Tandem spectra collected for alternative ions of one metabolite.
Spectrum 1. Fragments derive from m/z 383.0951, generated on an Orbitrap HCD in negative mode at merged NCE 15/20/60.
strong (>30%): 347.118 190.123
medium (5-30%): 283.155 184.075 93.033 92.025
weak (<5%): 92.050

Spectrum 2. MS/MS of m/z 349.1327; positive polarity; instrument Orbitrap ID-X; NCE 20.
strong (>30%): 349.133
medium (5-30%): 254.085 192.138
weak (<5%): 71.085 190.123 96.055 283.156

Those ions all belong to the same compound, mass 348.1257 from 383.0951 as [M+Cl]-, 348.1254 from 349.1327 as [M+H]+.
- Formula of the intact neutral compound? C16H20N4O3S
- Assign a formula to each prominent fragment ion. from the [M+H]+ precursor, 254.085 C12H16NO3S+, 192.138 C12H18NO+
- Can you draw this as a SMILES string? CCC(C)(C)C(=O)Nc1ccc(S(=O)(=O)Nc2ncccn2)cc1
- Known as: 2,2-dimethyl-N-[4-(pyrimidin-2-ylsulfamoyl)phenyl]butanamide
